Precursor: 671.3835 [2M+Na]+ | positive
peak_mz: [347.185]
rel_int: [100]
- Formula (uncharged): C16H25FN4O2
- Instrument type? Bruker timsTOF Pro 2
- Energy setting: 20/40/60 eV combined
- CCS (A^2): 244.1
